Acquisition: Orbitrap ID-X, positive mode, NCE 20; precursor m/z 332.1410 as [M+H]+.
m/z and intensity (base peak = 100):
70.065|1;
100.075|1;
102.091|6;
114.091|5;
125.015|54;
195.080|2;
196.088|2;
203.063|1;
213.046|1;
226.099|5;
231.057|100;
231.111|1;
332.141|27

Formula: C19H22ClNO2
Smiles: Clc1ccc(COc2ccccc2CNCC2CCCO2)cc1
